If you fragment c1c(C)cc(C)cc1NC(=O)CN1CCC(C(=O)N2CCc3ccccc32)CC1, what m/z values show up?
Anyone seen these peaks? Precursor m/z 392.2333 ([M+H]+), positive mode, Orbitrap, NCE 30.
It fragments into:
# Major [30-100%]
243.149 [C15H19N2O+] / 273.160 [C16H21N2O2+]
# Moderate [5-30%]
96.081 [C6H10N+] / 124.076 [C7H10NO+] / 245.165 [C15H21N2O+] / 392.234 [C24H30N3O2+]
# Minor [0-5%]
126.091 [C7H12NO+] / 273.125
